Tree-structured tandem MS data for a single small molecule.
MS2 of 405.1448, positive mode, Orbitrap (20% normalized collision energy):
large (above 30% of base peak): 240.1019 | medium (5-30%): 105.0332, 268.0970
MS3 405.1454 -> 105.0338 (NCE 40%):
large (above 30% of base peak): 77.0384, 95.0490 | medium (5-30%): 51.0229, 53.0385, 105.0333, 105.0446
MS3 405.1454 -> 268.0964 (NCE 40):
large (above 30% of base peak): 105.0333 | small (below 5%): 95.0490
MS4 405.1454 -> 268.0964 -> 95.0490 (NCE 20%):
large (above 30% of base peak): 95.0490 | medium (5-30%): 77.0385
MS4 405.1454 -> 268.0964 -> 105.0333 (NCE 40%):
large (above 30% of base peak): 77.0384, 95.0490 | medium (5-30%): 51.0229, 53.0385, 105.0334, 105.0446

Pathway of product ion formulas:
C23H21N2O5+ -(C16H16N2O4)-> C7H5O+
C23H21N2O5+ -(C7H7NO2)-> C16H14NO3+ -(C10H7NO2)-> C6H7O+
C23H21N2O5+ -(C7H7NO2)-> C16H14NO3+ -(C9H9NO2)-> C7H5O+
- Which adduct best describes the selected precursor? [M+H]+
- Molecular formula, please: C23H20N2O5
- Chemotaxonomic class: Carboxylic acids and derivatives / Amino acids, peptides, and analogues
- SMILES: O=C(O)c1ccc(NC(=O)C(Cc2ccc(O)cc2)NC(=O)c2ccccc2)cc1
- Record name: bentiromide
